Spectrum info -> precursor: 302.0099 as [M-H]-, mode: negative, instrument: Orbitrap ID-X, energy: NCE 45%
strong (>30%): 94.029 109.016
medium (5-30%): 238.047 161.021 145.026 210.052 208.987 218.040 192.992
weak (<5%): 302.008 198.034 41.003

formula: C12H8F3NO3S
smiles: O=S(=O)(c1cccc(C(F)(F)F)c1)c1ccc(O)cn1
